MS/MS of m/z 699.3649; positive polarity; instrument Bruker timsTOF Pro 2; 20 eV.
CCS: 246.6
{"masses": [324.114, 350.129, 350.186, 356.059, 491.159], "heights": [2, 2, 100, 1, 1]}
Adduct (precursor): [2M+H]+
Chemical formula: C21H23N3O2
Annotate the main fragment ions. 350.186 C21H24N3O2+
Substructure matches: alcohol; urea; benzene ring; indole; piperidine
What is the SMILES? CC1CCC(O)CN1C(=O)Nc1c(-c2ccccc2)[nH]c2ccccc12
